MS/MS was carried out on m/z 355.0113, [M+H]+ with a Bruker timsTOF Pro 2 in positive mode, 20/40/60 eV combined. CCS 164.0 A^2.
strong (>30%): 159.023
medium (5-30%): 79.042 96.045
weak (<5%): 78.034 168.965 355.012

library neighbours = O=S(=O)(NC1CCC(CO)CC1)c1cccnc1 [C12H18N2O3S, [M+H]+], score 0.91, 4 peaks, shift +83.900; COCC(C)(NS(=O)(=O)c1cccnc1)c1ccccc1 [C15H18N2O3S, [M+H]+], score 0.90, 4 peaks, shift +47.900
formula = C14H15BrN2O2S
fragments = 79.042 C5H5N+
smiles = CC(C)(NS(=O)(=O)c1cccnc1)c1ccc(Br)cc1
